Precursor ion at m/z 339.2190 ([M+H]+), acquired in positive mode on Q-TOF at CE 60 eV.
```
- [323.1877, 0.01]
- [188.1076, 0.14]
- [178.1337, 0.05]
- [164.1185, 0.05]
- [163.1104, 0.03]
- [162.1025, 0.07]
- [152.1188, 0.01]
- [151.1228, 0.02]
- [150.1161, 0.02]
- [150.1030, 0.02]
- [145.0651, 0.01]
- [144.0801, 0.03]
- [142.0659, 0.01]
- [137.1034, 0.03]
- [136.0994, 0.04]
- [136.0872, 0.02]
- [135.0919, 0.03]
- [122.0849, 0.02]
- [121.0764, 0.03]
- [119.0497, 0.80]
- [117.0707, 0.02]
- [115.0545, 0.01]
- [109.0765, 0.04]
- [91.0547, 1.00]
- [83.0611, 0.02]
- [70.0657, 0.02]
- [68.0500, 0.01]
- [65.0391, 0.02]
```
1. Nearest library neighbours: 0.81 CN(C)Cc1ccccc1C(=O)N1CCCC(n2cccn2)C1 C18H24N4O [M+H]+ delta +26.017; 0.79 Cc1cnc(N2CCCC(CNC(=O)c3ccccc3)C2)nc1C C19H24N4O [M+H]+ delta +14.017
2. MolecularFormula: C20H26N4O
3. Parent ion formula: C20H27N4O+
4. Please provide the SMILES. Cc1cccc(C(=O)N2CCN(c3cc(C)nc(C(C)C)n3)CC2)c1
